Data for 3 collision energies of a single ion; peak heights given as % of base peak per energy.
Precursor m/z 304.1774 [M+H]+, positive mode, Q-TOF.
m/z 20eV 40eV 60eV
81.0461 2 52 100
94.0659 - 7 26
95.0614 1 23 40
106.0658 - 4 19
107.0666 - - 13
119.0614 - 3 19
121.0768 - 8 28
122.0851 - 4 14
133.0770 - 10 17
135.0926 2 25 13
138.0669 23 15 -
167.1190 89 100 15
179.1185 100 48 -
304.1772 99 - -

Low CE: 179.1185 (C10H15N2O+) most intense. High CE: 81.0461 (C4H5N2+) most intense.
1. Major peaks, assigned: 179.1185 C10H15N2O+, 167.1190 C9H15N2O+, 138.0669 C6H8N3O+, 135.0926 C8H11N2+, 133.0770 C8H9N2+, 122.0851 C7H10N2+, 121.0768 C7H9N2+, 119.0614 C7H7N2+
2. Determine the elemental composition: C15H21N5O2
3. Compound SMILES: Cn1nccc1C1OCCCC1CNC(=O)Cn1cccn1
